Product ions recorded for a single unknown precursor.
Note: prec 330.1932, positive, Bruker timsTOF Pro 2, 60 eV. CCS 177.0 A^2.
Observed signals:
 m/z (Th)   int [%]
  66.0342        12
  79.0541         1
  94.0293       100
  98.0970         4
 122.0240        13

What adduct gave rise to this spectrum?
[M+H]+
Neutral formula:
C17H23N5O2
Give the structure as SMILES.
CC(C)Oc1cccc(C(=O)N2CCCC(Cn3cncn3)C2)n1
